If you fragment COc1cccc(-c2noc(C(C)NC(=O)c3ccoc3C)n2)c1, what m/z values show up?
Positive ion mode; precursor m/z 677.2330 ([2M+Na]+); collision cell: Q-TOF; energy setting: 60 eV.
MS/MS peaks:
M/Z       rel. int. label
350.1118  100       C17H17N3NaO4+
214.0878  20
171.0543  12        C10H7N2O+
202.0479  9
